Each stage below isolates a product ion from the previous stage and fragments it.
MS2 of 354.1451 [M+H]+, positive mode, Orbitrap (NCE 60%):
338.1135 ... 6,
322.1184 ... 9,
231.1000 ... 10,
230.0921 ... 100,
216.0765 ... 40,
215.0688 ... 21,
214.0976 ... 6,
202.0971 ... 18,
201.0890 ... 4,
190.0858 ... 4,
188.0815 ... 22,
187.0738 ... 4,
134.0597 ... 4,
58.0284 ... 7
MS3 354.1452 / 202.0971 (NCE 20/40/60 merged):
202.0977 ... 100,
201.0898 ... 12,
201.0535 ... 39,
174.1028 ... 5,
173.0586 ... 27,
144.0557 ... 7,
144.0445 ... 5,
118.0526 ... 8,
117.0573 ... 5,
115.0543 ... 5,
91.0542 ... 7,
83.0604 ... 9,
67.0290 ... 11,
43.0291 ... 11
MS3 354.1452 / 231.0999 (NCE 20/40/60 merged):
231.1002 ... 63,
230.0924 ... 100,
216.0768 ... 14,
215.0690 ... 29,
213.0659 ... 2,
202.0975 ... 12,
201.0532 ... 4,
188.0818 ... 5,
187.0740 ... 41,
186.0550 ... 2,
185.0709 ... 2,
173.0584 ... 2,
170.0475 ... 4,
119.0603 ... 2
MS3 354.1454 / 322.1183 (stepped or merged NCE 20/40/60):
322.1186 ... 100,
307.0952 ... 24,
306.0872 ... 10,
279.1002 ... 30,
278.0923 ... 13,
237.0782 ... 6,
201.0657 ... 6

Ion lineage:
C19H20N3O4+, minus C8H8O3 gives C11H12N3O+
C19H20N3O4+, minus C7H7O2 gives C12H13N3O2+
C19H20N3O4+, minus CH4O gives C18H16N3O3+
FORMULA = C19H19N3O4
SMILES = COc1cccc(Oc2c(C)nc(N)nc2-c2ccc(OC)cc2O)c1
